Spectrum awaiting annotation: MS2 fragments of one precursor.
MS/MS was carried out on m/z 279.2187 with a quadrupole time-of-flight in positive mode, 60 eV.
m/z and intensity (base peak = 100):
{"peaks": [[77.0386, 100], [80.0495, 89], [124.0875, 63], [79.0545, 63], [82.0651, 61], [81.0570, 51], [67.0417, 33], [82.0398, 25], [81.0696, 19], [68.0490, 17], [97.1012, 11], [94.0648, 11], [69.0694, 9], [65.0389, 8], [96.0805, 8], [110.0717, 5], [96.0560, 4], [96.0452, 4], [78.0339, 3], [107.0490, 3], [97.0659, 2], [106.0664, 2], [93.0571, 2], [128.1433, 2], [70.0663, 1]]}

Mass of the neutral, [M+H]+ basis: 279.2187 - 1.0073 = 278.2114 Da
Searched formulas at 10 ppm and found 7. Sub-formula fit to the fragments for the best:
C12H27FN4O2 -1.4 ppm, 14%
C15H26N4O +2.7 ppm, 100%
C13H31N2O2P -3.2 ppm, 35%
C8H23FN10 +8.3 ppm, 36%
The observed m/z 96.0452 matches C5H6NO+, which is contained in C15H26N4O and absent from C8H23FN10.
Given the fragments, C15H26N4O is the most plausible formula (+2.7 ppm; RDBE 5).
Reading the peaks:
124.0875 C6H10N3+, loss of C9H17NO
82.0651 C5H8N+, loss of C10H19N3O
81.0570 C5H7N+, loss of C10H20N3O
80.0495 C5H6N+, loss of C10H21N3O
79.0545 C6H7+, loss of C9H20N4O
Pieces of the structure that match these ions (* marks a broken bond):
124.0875 *CCCCc1c[nH]nn1
79.0545 *C1CCC(*)CC1
Spectrum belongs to N-methyl-N-(4-methylcyclohexyl)-5-(1H-1,2,3-triazol-4-yl)pentanamide (C15H26N4O); structure given as CC1CCC(N(C)C(=O)CCCCc2c[nH]nn2)CC1.
